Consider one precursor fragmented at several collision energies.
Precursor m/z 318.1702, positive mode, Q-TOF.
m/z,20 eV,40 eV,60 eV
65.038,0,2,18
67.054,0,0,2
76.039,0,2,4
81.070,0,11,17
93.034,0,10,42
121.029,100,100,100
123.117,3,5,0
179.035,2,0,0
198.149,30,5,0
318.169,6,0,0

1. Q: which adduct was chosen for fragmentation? [M+H]+
2. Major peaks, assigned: 198.149 C11H20NO2+, 121.029 C7H5O2+, 93.034 C6H5O+, 81.070 C6H9+, 65.038 C5H5+
3. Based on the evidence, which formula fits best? C18H23NO4
4. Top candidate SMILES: CC(NC(=O)COC(=O)c1ccccc1O)C1CC2CCC1C2
